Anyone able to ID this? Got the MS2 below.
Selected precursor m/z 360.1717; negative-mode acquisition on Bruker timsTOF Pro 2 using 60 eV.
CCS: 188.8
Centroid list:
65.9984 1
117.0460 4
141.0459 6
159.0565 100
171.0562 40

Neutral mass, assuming [M-H]-: 360.1717 + 1.0073 = 361.1790 Da.
For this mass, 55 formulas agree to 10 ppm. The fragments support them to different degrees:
C22H23N3O2 -0.1 ppm, 100%
C12H21F2N9O2 +1.0 ppm, 96%
C19H24FN3O3 -3.3 ppm, 100%
C15H20FN9O +4.1 ppm, 100%
Result: C22H23N3O2 (-0.1 ppm, RDBE 13). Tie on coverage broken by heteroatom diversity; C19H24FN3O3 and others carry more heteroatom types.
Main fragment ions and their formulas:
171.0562 C10H7N2O-, loss of C12H15NO
159.0565 C9H7N2O-, loss of C13H15NO
141.0459 C9H5N2-, loss of C13H17NO2
117.0460 C7H5N2-, loss of C15H17NO2
The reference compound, O=C(CCCc1nc2ccccc2c(=O)[nH]1)NC1CCCc2ccccc21, has the formula C22H23N3O2.
